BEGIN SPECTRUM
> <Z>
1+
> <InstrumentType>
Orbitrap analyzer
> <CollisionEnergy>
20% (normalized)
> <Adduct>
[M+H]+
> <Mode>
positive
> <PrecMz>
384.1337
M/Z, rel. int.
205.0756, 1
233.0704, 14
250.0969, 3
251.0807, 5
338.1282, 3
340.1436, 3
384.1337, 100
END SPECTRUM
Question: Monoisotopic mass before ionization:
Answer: 383.1270
Question: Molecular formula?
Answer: C23H17N3O3
Question: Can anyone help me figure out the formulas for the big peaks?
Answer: 250.0969 C15H12N3O+, 233.0704 C15H9N2O+
Question: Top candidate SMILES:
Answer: O=C(NC(C(=O)O)c1ccccc1)c1cc(-c2ccccn2)nc2ccccc12
